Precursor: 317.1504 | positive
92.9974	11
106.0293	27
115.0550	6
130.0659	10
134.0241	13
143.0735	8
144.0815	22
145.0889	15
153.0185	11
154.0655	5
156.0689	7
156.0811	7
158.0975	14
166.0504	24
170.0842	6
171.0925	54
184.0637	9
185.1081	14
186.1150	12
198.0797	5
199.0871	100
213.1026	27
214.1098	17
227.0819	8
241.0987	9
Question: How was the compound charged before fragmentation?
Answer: [M+H]+
Question: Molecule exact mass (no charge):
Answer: 316.1423
Question: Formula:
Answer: C17H20N2O4
Question: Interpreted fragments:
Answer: 213.1026 C13H13N2O+, 171.0925 C11H11N2+, 166.0504 C8H8NO3+, 144.0815 C10H10N+, 106.0293 C6H4NO+
Question: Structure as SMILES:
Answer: COC(=O)c1coc(C(=O)N(C)c2ccc(C)c(N(C)C)c2)c1
Question: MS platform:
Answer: Bruker timsTOF Pro 2
Question: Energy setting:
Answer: 60 eV
Question: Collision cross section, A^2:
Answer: 183.9
